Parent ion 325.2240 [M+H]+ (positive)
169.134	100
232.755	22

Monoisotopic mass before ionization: 324.2161
Give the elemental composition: C16H28N4O3
Substructures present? amide, lactam, urea, piperidine
Best-matching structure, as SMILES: CC(C)(C)C(NC(N)=O)C(=O)N1CCC(N2CCCC2=O)CC1
Instrument: Bruker timsTOF Pro 2
Collision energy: 40 eV
Collision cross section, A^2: 251.5
